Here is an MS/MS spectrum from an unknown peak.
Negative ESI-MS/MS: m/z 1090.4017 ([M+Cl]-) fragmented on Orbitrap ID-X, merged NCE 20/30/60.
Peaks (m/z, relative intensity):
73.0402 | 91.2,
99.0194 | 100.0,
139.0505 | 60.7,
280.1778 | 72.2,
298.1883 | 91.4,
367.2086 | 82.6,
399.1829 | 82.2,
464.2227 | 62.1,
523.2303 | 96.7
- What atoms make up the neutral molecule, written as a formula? C46H65N13O12S2
- Structure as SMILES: NCCCCC(NC(=O)C1CCCN1C(=O)C1CSSCC(N)C(=O)NC(Cc2ccc(O)cc2)C(=O)NC(Cc2ccccc2)C(=O)NC(CCC(N)=O)C(=O)NC(CC(N)=O)C(=O)N1)C(=O)NCC(N)=O
- Compound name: Lypressin
